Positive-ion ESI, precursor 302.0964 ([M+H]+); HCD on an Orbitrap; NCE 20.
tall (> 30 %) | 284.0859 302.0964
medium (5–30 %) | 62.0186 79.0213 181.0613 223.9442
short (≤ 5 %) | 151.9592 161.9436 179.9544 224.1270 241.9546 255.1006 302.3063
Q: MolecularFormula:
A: C15H15N3O2S
Q: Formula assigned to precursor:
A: C15H16N3O2S+
Q: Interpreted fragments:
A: 284.0859 C15H14N3OS+
Q: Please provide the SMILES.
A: CSc1ccccc1NC(=O)c1cc2c(nn1)CCOC2
Q: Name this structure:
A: N-[2-(methylsulfanyl)phenyl]-5H,7H,8H-pyrano[4,3-c]pyridazine-3-carboxamide
